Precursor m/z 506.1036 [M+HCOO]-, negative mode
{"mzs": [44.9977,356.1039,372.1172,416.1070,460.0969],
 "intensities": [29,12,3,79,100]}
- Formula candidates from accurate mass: C16H18ClF6N5O2 (+0.2 ppm), C16H27Cl2F2N5S2 (+0.2 ppm), C21H20FN3O6S (-0.6 ppm), C15H23Cl2F2N5O5 (+2.1 ppm), C17H13F6N7O2 (+4.1 ppm); 161 CHNOPSFCl formulas within 5 ppm
- what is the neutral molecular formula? C21H20FN3O6S
- Which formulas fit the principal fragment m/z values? 460.0969 C21H19FN3O6S-; 416.1070 C20H19FN3O4S-; 44.9977 CHO2-
- Top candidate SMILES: Cc1oc(=O)oc1CN1CCN(c2cc3c(cc2F)c(=O)c(C(=O)O)c2n3C(C)S2)CC1
- Any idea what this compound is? Prulifloxacin
- MS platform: Orbitrap ID-X
- CE: NCE 20%
